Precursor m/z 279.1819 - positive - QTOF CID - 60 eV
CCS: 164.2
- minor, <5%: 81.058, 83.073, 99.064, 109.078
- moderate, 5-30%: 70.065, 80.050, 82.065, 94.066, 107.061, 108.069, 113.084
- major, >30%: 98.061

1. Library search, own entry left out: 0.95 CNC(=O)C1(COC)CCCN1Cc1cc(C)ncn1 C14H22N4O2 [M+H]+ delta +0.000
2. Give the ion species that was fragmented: [M+H]+
3. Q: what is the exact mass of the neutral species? 278.1743
4. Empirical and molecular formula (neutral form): C14H22N4O2
5. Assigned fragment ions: 108.069 C6H8N2+, 107.061 C6H7N2+, 98.061 C5H8NO+, 80.050 C5H6N+, 70.065 C4H8N+
6. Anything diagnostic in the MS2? 70.065 = pyrrolinium (proline/pyrrolidine immonium)
7. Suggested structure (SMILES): CNC(=O)C1(COC)CCCN1Cc1ncc(C)cn1
8. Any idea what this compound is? 2-(methoxymethyl)-N-methyl-1-[(5-methylpyrimidin-2-yl)methyl]pyrrolidine-2-carboxamide
